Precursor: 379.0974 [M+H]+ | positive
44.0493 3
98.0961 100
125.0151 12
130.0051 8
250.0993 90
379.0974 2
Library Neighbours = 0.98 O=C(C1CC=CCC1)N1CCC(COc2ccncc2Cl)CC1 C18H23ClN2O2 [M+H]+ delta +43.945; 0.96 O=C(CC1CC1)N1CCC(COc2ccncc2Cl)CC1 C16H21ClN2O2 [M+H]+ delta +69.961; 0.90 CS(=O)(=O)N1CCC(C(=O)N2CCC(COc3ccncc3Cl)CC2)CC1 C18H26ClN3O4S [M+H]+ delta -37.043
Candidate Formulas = C19H20Cl2N2O2 (-0.2 ppm), C17H16ClFN4O3 (+1.7 ppm), C13H20ClF4N2O2P (+3.8 ppm), C17H25Cl2O3P (-4.5 ppm); 77 CHNOPSFCl formulas within 5 ppm
Formula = C19H20Cl2N2O2
Smiles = c1(Cl)ccccc1CC(=O)N1CCC(COc2ccncc2Cl)CC1
Instrument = Orbitrap ID-X
Collision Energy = NCE 15/20/60 merged
